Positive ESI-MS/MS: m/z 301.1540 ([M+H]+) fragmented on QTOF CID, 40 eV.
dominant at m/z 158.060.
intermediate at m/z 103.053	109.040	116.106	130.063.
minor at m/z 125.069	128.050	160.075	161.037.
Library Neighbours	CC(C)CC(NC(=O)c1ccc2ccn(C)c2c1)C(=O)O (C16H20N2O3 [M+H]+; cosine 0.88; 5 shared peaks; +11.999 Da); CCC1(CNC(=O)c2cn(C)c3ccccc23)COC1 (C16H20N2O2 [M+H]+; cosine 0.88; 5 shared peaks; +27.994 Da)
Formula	C17H20N2O3
Fragments	160.075 C10H10NO+; 158.060 C10H8NO+; 130.063 C9H8N+; 128.050 C9H6N+; 116.106 C6H14NO+
Smiles	CN(CC1CC(O)C1)C(=O)Cc1cc2ccccc2[nH]c1=O
